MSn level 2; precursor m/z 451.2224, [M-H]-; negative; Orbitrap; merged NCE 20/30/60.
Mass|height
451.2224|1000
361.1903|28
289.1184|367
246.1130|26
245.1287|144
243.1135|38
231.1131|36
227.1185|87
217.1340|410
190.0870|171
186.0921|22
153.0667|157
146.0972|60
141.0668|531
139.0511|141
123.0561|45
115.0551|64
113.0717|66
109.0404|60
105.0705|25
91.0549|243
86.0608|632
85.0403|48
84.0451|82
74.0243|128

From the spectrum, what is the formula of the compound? C26H32N2O5
Precursor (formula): C26H31N2O5-
Any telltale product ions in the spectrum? 74.0243 = glycinate
Rings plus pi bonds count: 12
Structure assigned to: Delapril
Q: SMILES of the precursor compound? CCOC(=O)C(CCc1ccccc1)NC(C)C(=O)N(CC(=O)O)C1Cc2ccccc2C1
